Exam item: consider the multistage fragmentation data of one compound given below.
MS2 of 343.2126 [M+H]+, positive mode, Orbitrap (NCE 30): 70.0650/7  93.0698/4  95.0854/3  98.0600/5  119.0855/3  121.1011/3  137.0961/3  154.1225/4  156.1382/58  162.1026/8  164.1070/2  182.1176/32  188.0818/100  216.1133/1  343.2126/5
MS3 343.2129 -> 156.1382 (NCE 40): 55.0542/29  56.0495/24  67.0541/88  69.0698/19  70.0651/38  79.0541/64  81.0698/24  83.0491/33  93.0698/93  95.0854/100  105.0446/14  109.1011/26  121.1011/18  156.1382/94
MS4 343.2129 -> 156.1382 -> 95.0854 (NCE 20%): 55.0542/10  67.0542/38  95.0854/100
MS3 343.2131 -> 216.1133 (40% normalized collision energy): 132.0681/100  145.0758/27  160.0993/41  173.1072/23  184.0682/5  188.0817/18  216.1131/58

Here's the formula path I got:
C19H27N4O2+ -(C10H9N3O)-> C9H18NO+ -(C2H7NO)-> C7H11+
C19H27N4O2+ -(C7H13NO)-> C12H14N3O+
1. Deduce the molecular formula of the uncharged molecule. C19H26N4O2
2. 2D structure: CCn1ncc2ccc(NC(=O)N3CCCC3C3CCOCC3)cc21
